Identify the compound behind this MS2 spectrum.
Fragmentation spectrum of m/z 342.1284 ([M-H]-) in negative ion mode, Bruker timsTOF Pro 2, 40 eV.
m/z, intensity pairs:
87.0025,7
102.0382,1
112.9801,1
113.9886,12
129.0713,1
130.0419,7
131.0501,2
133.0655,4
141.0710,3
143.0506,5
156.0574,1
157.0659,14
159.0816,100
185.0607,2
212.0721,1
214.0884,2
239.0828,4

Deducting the [M-H]- adduct from the precursor gives 342.1284 + 1.0073 = 343.1357 Da.
Mass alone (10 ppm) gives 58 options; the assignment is C18H21N3O2S, error +0.7 ppm, RDBE 10.
Subformula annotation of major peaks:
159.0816 C11H11O-, loss of C7H9N3OS
157.0659 C11H9O-, loss of C7H11N3OS
143.0506 C10H7O-, loss of C8H13N3OS
133.0655 C9H9O-, loss of C9H11N3OS
87.0025 C2H3N2S-, loss of C16H17NO2
Correct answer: CC(C)c1nnc(CNC(=O)C2CC23CCOc2ccccc23)s1 with formula C18H21N3O2S
